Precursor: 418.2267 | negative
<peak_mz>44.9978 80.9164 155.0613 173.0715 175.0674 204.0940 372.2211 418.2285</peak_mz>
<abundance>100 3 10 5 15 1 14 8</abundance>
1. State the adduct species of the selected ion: [M+HCOO]-
2. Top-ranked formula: C20H28FN5O
3. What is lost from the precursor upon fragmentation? CH2O2 (formic acid from the adduct) to 372.2211
4. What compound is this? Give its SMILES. c1c(CNC(=O)NCC2CCN(CCC)C2)ccc(-n2ccnc2C)c1F
5. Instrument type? Orbitrap ID-X, MSn scans merged into one pseudo-MS2
6. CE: NCE 15/20/40/60 merged
